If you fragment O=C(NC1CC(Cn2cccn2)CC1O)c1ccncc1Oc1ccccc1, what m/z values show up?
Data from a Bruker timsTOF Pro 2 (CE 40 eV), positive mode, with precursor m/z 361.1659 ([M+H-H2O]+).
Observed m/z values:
strong (>30%): 79.0541 198.0568 69.0451
medium (5-30%): 77.0380 198.0492
weak (<5%): 199.0646 162.1007 136.0853 200.0619 170.0610
